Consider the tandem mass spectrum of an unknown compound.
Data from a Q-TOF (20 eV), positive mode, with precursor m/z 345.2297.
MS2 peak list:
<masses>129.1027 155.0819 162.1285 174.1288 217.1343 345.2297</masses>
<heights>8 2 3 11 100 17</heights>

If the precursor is [M+H]+, then M = 345.2297 - 1.0073 = 344.2224 Da.
10 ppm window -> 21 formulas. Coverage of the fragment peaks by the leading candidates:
C10H30FN8O2P +3.2 ppm, 98%
C19H28N4O2 +3.5 ppm, 100%
C9H26F2N10O2 +4.6 ppm, 98%
C12H25FN10O +8.0 ppm, 98%
Coverage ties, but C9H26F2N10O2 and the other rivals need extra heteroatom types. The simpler C19H28N4O2 is right (+3.5 ppm; RDBE 8).
Identify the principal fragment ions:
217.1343 C13H17N2O+, loss of C6H12N2O
174.1288 C12H16N+, loss of C7H13N3O2
162.1285 C11H16N+, loss of C8H13N3O2
129.1027 C6H13N2O+, loss of C13H16N2O
Assigned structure CC(=O)NC1CCN(C(=O)NCc2ccccc2N2CCCCC2)C1; molecular formula C19H28N4O2.
Stereochemical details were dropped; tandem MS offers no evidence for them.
